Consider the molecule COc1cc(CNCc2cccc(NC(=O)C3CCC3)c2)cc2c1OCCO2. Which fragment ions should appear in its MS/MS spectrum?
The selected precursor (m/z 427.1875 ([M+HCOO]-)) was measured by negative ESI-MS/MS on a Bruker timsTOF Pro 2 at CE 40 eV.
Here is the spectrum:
| mz | RelativeIntensity (%) |
| ----- | ----- |
| 381.1811 | 100 |
| 353.1506 | 23 |
| 299.1391 | 10 |
| 201.1033 | 9 |
| 203.1180 | 6 |
| 366.1624 | 4 |
| 310.0952 | 3 |
| 338.1276 | 3 |
| 175.0862 | 2 |
CCS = 284.8
